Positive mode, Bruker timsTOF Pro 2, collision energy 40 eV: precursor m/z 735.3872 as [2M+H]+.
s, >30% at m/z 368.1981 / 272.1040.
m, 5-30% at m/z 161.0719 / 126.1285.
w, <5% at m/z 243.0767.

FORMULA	C21H25N3O3
FRAGMENTS	368.1981 C21H26N3O3+, 272.1040 C14H14N3O3+, 243.0767 C13H11N2O3+, 161.0719 C9H9N2O+, 126.1285 C8H16N+
SMILES	CC1CCC(N2CC(C(=O)Nc3ccc(-c4cnco4)cc3)CC2=O)CC1
